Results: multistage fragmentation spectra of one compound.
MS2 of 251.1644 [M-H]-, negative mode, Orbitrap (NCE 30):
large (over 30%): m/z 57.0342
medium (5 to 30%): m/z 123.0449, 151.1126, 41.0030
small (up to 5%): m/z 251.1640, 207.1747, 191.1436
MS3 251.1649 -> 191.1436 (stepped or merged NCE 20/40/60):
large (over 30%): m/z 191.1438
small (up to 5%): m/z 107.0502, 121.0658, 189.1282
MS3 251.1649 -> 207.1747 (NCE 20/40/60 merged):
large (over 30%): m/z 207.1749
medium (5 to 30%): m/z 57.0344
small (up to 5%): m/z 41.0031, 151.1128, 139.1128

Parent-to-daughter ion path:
C15H23O3- -(C2H4O2)-> C13H19O-
C15H23O3- -(CO2)-> C14H23O-
So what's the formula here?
C15H24O3
Superclass/class:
Fatty acids and conjugates
SMILES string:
C=C(C=CC(CCC(=O)O)C(C)C)CCC(C)=O
